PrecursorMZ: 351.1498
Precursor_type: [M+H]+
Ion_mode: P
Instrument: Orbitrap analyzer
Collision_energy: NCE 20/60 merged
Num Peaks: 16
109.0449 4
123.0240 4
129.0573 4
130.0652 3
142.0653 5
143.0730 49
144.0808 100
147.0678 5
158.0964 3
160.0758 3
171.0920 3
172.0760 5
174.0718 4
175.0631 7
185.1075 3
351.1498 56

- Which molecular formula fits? C21H19FN2O2
- Which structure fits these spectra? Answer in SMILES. C(=O)(c1cc(C)nc2ccccc12)N1CCC(O)(c2ccc(F)cc2)C1
